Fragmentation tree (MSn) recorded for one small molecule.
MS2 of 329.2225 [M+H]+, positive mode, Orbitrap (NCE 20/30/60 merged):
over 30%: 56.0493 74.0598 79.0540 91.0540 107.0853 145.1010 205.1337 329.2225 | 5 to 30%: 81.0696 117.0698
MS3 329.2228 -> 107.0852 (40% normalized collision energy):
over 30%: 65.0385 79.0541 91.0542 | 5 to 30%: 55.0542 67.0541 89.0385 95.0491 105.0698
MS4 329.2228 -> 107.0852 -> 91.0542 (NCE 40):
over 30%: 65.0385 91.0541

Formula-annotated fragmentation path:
C20H29N2O2+ -(C12H18N2O2)-> C8H11+ -(CH4)-> C7H7+
formula: C20H28N2O2
smiles: c12ccccc1C(NC(=O)NC1CCOC(C3CC3)C1)CC2(C)C
